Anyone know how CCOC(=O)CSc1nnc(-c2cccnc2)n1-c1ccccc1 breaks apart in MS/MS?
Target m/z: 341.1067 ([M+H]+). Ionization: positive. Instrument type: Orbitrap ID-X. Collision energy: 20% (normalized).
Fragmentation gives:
160.075:2 220.041:14[C9H8N4OS+] 295.064:7[C15H11N4OS+] 313.075:8[C15H13N4O2S+] 341.106:100[C17H17N4O2S+]
